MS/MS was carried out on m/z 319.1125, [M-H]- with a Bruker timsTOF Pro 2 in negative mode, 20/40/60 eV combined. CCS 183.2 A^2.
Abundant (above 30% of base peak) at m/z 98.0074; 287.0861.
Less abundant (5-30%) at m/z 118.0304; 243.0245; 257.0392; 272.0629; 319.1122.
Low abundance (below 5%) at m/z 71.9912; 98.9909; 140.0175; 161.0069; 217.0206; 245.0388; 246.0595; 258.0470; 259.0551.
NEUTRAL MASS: 320.1195
PRECURSOR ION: C16H19N2O3S-
FRAGMENTS: 287.0861 C15H15N2O2S-; 243.0245 C12H7N2O2S-; 98.0074 C4H4NS-
NEUTRAL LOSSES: CH4O (methanol) to 287.0861
FORMULA: C16H20N2O3S
RDBE: 8
GROUPS: amide, methoxy, benzene ring
SMILES: CCOc1ccc(C(COC)NC(=O)c2csnc2C)cc1
